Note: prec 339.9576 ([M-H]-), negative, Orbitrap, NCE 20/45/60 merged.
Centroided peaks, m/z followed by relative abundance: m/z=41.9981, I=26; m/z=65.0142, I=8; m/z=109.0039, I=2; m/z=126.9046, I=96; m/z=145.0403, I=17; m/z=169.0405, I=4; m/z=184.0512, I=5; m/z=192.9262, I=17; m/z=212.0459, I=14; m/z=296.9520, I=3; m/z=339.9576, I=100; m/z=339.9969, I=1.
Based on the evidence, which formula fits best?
C11H8IN3O2
Structural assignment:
O=C(Nc1[nH]c(=O)ncc1I)c1ccccc1
